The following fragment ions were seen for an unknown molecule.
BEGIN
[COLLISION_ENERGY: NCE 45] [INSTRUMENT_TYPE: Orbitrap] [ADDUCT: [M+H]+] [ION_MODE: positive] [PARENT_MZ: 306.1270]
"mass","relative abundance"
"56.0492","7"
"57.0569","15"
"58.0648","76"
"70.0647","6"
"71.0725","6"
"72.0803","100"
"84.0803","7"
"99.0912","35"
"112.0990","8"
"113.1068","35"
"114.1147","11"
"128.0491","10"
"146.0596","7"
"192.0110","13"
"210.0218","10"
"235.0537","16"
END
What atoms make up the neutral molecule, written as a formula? C15H19N3O2S. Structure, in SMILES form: CCN1CCN(S(=O)(=O)c2cccc3cccnc23)CC1.
